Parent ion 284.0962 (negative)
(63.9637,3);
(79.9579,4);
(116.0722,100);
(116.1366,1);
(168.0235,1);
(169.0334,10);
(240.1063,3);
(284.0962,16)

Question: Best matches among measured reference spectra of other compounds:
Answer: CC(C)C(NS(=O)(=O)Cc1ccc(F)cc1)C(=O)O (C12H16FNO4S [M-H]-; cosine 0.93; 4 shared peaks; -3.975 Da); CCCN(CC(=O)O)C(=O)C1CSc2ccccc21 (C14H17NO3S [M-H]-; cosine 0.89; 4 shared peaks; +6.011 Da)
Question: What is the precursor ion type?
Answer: [M-H]-
Question: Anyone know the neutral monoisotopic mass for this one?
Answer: 285.1035
Question: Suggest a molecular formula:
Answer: C13H19NO4S
Question: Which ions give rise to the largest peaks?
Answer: 240.1063 C12H18NO2S-, 169.0334 C8H9O2S-, 116.0722 C5H10NO2-, 79.9579 O3S-, 63.9637 O2S-
Question: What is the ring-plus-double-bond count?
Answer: 5
Question: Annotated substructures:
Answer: carboxylic acid, sulfonamide, benzene ring
Question: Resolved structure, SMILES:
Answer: CCCN(CC(=O)O)S(=O)(=O)Cc1ccc(C)cc1
Question: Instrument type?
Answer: Bruker timsTOF Pro 2
Question: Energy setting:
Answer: 20 eV
Question: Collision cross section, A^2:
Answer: 166.6
